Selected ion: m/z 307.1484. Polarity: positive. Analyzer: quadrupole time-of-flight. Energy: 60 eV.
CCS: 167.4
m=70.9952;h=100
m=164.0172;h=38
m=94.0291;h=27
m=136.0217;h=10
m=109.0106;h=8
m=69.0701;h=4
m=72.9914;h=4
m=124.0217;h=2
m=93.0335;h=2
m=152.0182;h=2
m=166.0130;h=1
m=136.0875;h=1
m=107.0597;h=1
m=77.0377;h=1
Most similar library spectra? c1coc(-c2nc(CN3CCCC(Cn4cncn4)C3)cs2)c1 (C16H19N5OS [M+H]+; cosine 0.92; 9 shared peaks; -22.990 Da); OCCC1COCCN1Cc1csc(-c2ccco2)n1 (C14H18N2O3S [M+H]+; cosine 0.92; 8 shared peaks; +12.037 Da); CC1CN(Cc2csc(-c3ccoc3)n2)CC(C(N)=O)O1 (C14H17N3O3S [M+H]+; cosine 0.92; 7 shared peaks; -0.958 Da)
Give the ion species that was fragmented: [M+H]+
What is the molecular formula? C16H22N2O2S
Resolved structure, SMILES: COCCN(Cc1csc(-c2ccco2)n1)C(C)C1CC1
